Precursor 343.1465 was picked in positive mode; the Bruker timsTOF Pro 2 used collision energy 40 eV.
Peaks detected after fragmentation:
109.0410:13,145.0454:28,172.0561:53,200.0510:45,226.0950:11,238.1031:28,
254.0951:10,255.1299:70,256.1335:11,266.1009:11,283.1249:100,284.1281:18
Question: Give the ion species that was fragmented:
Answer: [M+H]+
Question: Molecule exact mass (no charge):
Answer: 342.1380
Question: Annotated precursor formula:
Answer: C19H20FN2O3+
Question: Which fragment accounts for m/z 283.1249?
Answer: C17H16FN2O+
Question: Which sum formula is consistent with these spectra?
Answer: C19H19FN2O3
Question: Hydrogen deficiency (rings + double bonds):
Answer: 11
Question: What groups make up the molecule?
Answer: ester, amide, methoxy, benzene ring, pyridine, aryl fluoride
Question: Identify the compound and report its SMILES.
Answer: COC(=O)c1cc(C(=O)NC2CCCC2c2ccc(F)cc2)ccn1
